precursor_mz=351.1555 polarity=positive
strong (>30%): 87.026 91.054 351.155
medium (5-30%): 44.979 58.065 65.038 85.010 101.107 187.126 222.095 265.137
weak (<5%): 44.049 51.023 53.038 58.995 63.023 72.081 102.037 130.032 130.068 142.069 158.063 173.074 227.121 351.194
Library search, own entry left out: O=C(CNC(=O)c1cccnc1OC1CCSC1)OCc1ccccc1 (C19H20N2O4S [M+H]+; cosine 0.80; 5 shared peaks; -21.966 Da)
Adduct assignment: [M+H]+
What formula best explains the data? C18H26N2OS2
Fragment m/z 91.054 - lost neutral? C11H20N2OS2
From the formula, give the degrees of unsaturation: 7
Which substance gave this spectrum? 2-(benzylsulfanyl)-1-[4-(thiolan-3-yl)-1,4-diazepan-1-yl]ethan-1-one
Structure, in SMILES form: O=C(CSCc1ccccc1)N1CCCN(C2CCSC2)CC1
Instrument: Orbitrap ID-X, MSn scans merged into one pseudo-MS2
Which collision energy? NCE 20/40/45/60 merged
